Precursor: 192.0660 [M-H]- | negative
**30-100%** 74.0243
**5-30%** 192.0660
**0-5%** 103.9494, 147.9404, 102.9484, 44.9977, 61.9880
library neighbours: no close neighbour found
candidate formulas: C5H12ClN5O (+1.2 ppm), C8H13F2NS (-2.1 ppm), C10H11NO3 (-3.2 ppm)
formula: C10H11NO3
class: Organic acids and derivatives > Carboxylic acids and derivatives > Amino acids, peptides, and analogues
name: Phenaceturic acid
smiles: O=C(O)CNC(=O)Cc1ccccc1
instrument: Orbitrap ID-X
collision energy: NCE 15/20/60 merged
